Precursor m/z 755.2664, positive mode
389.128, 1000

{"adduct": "[2M+Na]+", "formula": "C21H19FN2O3", "instrument": "Bruker timsTOF Pro 2", "collision_energy": "40 eV", "ccs": "273.4"}
